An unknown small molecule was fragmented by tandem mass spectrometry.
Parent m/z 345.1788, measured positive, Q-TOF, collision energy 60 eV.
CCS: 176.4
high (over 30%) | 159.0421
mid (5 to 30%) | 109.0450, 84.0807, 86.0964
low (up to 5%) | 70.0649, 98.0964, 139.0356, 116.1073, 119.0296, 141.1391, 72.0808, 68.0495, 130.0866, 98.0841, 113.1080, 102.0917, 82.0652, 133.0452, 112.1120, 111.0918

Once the [M+H]+ adduct is accounted for, M = 345.1788 - 1.0073 = 344.1715 Da.
Of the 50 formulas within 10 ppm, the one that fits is C17H23F3N2O2 (+1.0 ppm, RDBE 6).
Taking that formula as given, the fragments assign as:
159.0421 C8H6F3+, loss of C9H18N2O2
109.0450 C7H6F+, loss of C10H18F2N2O2
86.0964 C5H12N+, loss of C12H12F3NO2
84.0807 C5H10N+, loss of C12H14F3NO2
70.0649 C4H8N+, loss of C13H16F3NO2
Product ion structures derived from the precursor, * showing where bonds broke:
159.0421 *Cc1ccc(C(F)(F)F)cc1
Identification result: 2-(4-{[4-(trifluoromethyl)phenyl]methyl}-1,4-diazepan-1-yl)butanoic acid (C17H23F3N2O2) with SMILES CCC(C(=O)O)N1CCCN(Cc2ccc(C(F)(F)F)cc2)CC1.
